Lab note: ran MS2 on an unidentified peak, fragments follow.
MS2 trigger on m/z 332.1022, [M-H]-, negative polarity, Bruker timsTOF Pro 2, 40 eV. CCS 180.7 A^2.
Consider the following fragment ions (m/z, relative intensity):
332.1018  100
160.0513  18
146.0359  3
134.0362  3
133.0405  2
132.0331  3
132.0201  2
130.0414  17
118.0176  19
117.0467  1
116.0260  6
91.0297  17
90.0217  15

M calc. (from [M-H]-): 332.1022 + 1.0073 = 333.1095 Da
67 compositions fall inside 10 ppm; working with C17H14F3N3O (+1.7 ppm; RDBE 11).
Fragment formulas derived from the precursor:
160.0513 C8H6N3O-, loss of C9H7F3
146.0359 C7H4N3O-, loss of C10H9F3
132.0331 C7H4N2O-, loss of C10H9F3N
130.0414 C7H4N3-, loss of C10H9F3O
118.0176 C6H2N2O-, loss of C11H11F3N
91.0297 C5H3N2-, loss of C12H10F3NO
90.0217 C5H2N2-, loss of C12H11F3NO
Portions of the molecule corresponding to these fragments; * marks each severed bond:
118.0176 *C(=O)c1c[nH]c(C#N)c1
91.0297 *c1c[nH]c(C#N)c1
90.0217 *c1c[nH]c(C#N)c1
Pretty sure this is c1c(C2CCN(C(=O)c3c[nH]c(C#N)c3)C2)cccc1C(F)(F)F - formula checks out as C17H14F3N3O.
